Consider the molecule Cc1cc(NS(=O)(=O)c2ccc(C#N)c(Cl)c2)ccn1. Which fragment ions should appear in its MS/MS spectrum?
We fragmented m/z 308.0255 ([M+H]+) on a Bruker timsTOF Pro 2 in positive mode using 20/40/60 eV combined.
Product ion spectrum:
80.0503/39.4
81.0581/31.9
108.0687/49.7
308.0266/100.0
